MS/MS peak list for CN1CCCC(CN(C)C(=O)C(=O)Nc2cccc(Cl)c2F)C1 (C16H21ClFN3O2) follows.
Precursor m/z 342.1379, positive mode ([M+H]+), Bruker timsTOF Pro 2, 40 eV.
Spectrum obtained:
>30%	110.097 [C7H12N+]; 112.112 [C7H14N+]
5-30%	98.097 [C6H12N+]; 143.154 [C8H19N2+]; 342.138 [C16H22ClFN3O2+]
<5%	169.134 [C9H17N2O+]
